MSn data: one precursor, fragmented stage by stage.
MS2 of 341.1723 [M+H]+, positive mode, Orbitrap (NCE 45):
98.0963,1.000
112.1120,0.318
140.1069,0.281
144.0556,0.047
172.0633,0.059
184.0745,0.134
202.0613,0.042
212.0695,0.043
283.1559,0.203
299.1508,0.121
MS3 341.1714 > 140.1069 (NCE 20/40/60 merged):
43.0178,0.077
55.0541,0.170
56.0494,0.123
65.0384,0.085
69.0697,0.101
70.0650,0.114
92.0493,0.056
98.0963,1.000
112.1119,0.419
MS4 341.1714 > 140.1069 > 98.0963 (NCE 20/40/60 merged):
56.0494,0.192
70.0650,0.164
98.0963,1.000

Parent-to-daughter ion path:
C17H21N6O2+ -(C9H7N5O)-> C8H14NO+ -(C2H2O)-> C6H12N+
{"formula": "C17H20N6O2", "smiles": "CC1CCCN(C(=O)Cn2c(-c3nonc3N)nc3ccccc32)C1"}
